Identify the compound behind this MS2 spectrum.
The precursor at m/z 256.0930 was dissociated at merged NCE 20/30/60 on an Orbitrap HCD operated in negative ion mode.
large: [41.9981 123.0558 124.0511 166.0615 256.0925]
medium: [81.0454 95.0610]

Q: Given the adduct [M-H]-, what is the neutral mass? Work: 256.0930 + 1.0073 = 257.1003 Da.
Q: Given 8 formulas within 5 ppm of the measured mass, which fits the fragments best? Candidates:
C11H16FN3OS +1.8 ppm, 86%
C8H17F2N3O2S -2.6 ppm, 43%
C10H18ClF2NO2 +3.4 ppm, 35%
C10H15N3O5 -3.5 ppm, 100%
C9H18F2NO3P +4.0 ppm, 35%
No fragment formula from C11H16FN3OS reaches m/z 166.0615, yet C10H15N3O5 explains it as C7H8N3O2-.
Chosen: C10H15N3O5. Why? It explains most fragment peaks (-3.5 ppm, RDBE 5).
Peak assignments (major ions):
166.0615 C7H8N3O2-, loss of C3H6O3
124.0511 C5H6N3O-, loss of an anhydropentose (C5H8O4)
123.0558 C6H7N2O-, loss of C4H7NO4
95.0610 C5H7N2-, loss of C5H7NO5
81.0454 C4H5N2-, loss of C6H9NO5
41.9981 CNO-, loss of C9H14N2O4; cyanate
Which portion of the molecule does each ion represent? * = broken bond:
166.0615 *C(O)C(*)n1cc(C)c(N)nc1=O
124.0511 *n1cc(C)c(N)nc1=O
It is 5-Methylcytidine, C10H15N3O5; SMILES string Cc1cn(C2OC(CO)C(O)C2O)c(=O)nc1N.
